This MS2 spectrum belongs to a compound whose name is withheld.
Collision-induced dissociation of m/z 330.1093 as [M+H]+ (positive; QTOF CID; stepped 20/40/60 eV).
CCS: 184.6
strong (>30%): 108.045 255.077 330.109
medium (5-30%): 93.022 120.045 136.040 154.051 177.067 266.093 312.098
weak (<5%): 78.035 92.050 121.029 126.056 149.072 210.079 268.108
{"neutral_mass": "329.1012", "precursor_ion": "C16H16N3O5+", "formula": "C16H15N3O5", "rdbe": "11", "groups": "carboxylic acid, amide, methoxy, benzene ring, pyridine", "smiles": "COc1ccnc(C(=O)Nc2ccc(C(=O)NCC(=O)O)cc2)c1"}
